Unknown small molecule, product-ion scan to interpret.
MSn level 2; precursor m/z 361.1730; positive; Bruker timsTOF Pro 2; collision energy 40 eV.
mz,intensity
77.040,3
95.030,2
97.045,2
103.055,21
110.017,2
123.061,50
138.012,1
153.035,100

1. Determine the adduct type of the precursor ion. [M+H]+
2. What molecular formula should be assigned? C20H22F2N2O2
3. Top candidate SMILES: COc1ccc(F)cc1C(=O)N1CCN(C(C)c2cccc(F)c2)CC1
